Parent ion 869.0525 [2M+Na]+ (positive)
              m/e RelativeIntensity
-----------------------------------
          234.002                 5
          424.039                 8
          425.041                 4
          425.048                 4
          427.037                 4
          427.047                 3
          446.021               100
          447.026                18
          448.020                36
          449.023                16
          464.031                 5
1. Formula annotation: C17H14ClF4NO3S
2. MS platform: Bruker timsTOF Pro 2
3. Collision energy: 40 eV
4. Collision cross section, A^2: 243.6
